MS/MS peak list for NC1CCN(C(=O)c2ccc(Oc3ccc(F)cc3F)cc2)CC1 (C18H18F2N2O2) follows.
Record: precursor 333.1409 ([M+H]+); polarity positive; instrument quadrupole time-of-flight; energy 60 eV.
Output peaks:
> 30 %: 177.0519 [C11H7F2+]; 151.0362
5–30 %: 233.0424 [C13H7F2O2+]; 157.0457
≤ 5 %: 205.0460 [C12H7F2O+]; 204.0392 [C12H6F2O+]; 127.0359
CCS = 181.5
